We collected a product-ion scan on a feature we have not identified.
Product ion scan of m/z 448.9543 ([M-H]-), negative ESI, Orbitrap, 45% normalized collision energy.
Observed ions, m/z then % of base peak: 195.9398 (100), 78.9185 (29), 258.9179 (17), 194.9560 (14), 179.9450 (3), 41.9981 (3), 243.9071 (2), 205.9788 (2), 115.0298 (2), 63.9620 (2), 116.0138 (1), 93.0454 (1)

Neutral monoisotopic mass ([M-H]-): 448.9543 + 1.0073 = 449.9616 Da
Allowing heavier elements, C14H10BrF3N4O3S fits at +1.5 ppm (RDBE 10).
Peak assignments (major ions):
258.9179 C7H4BrN2O2S-, loss of C7H5F3N2O
179.9450 C7H3BrN-, loss of C7H6F3N3O3S
78.9185 Br-, loss of C14H9F3N4O3S; bromide
Product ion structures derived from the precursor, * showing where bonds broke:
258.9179 *NS(=O)(=O)c1cc(Br)cc(C#N)c1
179.9450 *c1cc(Br)cc(C#N)c1
Note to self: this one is C(=O)(Cc1ccn(CC(F)(F)F)n1)NS(=O)(=O)c1cc(Br)cc(C#N)c1, C14H10BrF3N4O3S.
